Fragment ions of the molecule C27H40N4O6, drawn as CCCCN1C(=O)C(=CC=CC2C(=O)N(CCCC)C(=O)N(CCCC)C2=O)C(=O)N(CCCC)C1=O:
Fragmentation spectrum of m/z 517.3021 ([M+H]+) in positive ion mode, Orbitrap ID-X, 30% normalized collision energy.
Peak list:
197.0922(3) C9H13N2O3+; 209.0923(3) C10H13N2O3+; 220.0973(9) C12H14NO3+; 221.0925(17) C11H13N2O3+; 238.1078(5)
253.1552(8) C13H21N2O3+; 265.1552(15) C14H21N2O3+; 277.1555(100) C15H21N2O3+
